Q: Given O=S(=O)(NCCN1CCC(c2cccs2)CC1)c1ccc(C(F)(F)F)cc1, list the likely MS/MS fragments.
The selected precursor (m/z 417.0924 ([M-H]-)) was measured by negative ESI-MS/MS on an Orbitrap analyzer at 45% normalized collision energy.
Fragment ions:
#m/z (Th) | rel. int. [%] | Annotation
63.9619 | 15 | O2S-
64.9697 | 46 | HO2S-
132.0448 | 16 | 
133.0526 | 25 | 
134.0405 | 4 | 
148.0560 | 8 | 
160.0372 | 34 | 
161.0211 | 7 | 
166.0465 | 6 | 
167.0544 | 43 | 
186.0524 | 4 | 
208.9881 | 46 | 
217.0605 | 4 | 
223.9990 | 5 | 
293.1109 | 16 | 
313.1173 | 100 | 
353.1297 | 38 | 
417.0919 | 47 | C18H20F3N2O2S2-
